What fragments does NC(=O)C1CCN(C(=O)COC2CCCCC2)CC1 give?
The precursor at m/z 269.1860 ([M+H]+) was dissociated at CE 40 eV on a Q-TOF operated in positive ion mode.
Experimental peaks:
     mass    height annotation
-----------------------------
 142.0868       100 C7H12NO2+
  84.0815        97   C5H10N+
 112.0762        51  C6H10NO+
 170.0816        22 C8H12NO3+
  96.0811        15   C6H10N+
  88.0396        12  C3H6NO2+
  82.0656         8    C5H8N+
  83.0862         7    C6H11+
 124.0761         7  C7H10NO+
 187.1079         4 C8H15N2O3+
 129.1021         3 C6H13N2O+
 141.1024         3 C7H13N2O+
  94.0657         2    C6H8N+
Ion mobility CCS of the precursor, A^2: 166.6
